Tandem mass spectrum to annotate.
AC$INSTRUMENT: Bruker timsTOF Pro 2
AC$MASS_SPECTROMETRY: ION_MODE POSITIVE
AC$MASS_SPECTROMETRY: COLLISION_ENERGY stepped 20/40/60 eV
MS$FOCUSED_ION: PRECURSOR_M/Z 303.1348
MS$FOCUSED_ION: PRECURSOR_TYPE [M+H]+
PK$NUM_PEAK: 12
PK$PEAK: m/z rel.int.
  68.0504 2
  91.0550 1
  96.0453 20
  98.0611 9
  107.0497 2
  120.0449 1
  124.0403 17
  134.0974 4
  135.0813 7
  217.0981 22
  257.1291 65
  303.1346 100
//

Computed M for [M+H]+: 303.1348 - 1.0073 = 302.1275
Filtering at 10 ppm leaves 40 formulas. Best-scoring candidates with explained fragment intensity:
C9H18N8O2S +0.6 ppm, 100%
C16H18N2O4 +2.9 ppm, 100%
C11H19ClN6O2 +5.7 ppm, 100%
Tie-break: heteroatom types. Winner C16H18N2O4 (+2.9 ppm, RDBE 9); runner-up C9H18N8O2S needs more element kinds.
Going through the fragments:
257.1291 C15H17N2O2+, loss of formic acid (or H2O + CO) (CH2O2)
217.0981 C12H13N2O2+, loss of C4H6O2
124.0403 C6H6NO2+, loss of C10H13NO2
98.0611 C5H8NO+, loss of C11H11NO3
96.0453 C5H6NO+, loss of C11H13NO3
Here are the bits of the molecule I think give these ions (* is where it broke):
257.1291 *C(C)(C)c1ccc(NC(=O)c2oc(C)nc2C)cc1
217.0981 *c1ccc(NC(=O)c2oc(C)nc2C)cc1
124.0403 *C(=O)c1oc(C)nc1C
98.0611 *c1oc(C)nc1C
With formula C16H18N2O4, the structure that explains the spectrum is Cc1nc(C)c(C(=O)Nc2ccc(C(C)(C)C(=O)O)cc2)o1.
